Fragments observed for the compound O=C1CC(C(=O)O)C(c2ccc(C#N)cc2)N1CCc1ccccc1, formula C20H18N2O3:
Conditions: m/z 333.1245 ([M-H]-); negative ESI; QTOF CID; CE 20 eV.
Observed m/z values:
142.066, 100
185.075, 28
289.139, 8
333.124, 89
Collision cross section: 193.0
